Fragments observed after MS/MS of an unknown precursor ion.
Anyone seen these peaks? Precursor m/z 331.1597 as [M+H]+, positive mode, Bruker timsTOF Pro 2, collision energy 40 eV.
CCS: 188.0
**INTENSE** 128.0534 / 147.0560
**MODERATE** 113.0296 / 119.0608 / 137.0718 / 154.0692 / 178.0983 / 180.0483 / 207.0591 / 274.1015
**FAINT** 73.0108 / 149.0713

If [M+H]+ is correct, the neutral compound is 331.1597 - 1.0073 = 330.1524 Da.
10 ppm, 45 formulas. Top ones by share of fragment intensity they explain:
C14H23FN4O2S -0.5 ppm, 98%
C15H27N2O2PS -2.0 ppm, 100%
C9H24ClFN8S +2.1 ppm, 80%
C17H22N4OS +3.0 ppm, 100%
Tie-break: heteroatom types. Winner C17H22N4OS (+3.0 ppm, RDBE 9); runner-up C15H27N2O2PS needs more element kinds.
Fragment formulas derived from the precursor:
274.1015 C14H16N3OS+, loss of C3H7N
178.0983 C9H12N3O+, loss of C8H11NS
154.0692 C8H12NS+, loss of C9H11N3O
147.0560 C8H7N2O+, loss of C9H16N2S
128.0534 C6H10NS+, loss of C11H13N3O
119.0608 C7H7N2+, loss of C10H16N2OS
113.0296 C5H7NS+, loss of C12H16N3O
For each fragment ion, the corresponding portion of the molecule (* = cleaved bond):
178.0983 *N(C)C(=O)c1cnc(C2CC2)nc1
154.0692 *C(C)c1sc(CC)nc1C
147.0560 *C(=O)c1cnc(C2CC2)nc1
128.0534 *c1sc(CC)nc1C
The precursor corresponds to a C17H22N4OS species with structure c1nc(C2CC2)ncc1C(=O)N(C)C(C)c1sc(CC)nc1C.
